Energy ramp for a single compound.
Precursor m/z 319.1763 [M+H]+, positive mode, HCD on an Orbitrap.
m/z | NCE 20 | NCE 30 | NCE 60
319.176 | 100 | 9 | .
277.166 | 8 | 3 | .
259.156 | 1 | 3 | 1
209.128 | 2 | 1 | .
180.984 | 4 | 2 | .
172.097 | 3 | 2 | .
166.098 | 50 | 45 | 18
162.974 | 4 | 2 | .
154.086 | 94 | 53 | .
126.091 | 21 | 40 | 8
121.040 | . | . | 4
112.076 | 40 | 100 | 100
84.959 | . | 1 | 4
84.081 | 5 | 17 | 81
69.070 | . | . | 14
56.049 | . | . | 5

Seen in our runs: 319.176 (C16H23N4O3+) tops the low-energy scan, 112.076 (C6H10NO+) tops the high-energy scan.
formula: C16H22N4O3
smiles: CC(=O)N1CCCC(C(=O)Nc2cc(C(=O)N(C)C)ccn2)C1
